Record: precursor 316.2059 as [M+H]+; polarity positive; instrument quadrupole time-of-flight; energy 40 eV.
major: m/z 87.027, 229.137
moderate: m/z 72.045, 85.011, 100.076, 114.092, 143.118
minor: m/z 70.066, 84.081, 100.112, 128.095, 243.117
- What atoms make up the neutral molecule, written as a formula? C15H29N3O2S
- Give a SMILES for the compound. CCN(CC)C(=O)N(CCN1CCOCC1)C1CCSC1
